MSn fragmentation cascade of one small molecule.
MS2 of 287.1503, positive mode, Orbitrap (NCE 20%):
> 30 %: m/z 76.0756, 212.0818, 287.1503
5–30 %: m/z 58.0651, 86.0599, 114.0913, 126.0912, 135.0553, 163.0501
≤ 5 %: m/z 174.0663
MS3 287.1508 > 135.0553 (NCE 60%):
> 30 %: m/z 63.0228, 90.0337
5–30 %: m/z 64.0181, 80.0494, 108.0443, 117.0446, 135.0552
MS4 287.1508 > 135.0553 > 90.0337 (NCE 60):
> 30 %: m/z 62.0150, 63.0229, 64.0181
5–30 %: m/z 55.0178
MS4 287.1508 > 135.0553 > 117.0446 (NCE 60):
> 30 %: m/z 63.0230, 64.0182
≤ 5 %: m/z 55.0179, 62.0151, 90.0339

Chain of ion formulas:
C15H19N4O2+ -(C8H12N2O)-> C7H7N2O+ -(CH3NO)-> C6H4N+
C15H19N4O2+ -(C8H12N2O)-> C7H7N2O+ -(H2O)-> C7H5N2+
Question: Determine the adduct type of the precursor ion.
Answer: [M+H]+
Question: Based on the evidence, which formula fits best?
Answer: C15H18N4O2
Question: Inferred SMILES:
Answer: Cc1nc(C(=O)N2CC3OCCN(C)C3C2)ccc1C#N
